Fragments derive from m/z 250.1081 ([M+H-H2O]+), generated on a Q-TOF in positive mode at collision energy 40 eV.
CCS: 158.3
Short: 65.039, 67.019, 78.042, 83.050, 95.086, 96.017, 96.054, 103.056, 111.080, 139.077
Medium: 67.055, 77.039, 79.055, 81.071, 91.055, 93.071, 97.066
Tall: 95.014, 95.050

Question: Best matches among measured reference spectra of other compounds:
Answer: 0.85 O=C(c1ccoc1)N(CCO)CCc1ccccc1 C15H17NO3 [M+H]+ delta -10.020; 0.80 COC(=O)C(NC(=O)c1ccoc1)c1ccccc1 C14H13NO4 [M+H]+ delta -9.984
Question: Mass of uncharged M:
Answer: 267.1107
Question: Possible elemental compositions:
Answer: C14H13N5O (-2.3 ppm), C13H17NO5 (+2.7 ppm), C6H15ClFN9 (-3.4 ppm), C11H19F2NO2S (+3.5 ppm), C13H18ClN3O (-9.2 ppm); 15 CHNOPSFCl formulas within 10 ppm
Question: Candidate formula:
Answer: C13H17NO5
Question: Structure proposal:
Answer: O=C(NCC(C(=O)O)C1CCOCC1)c1ccoc1
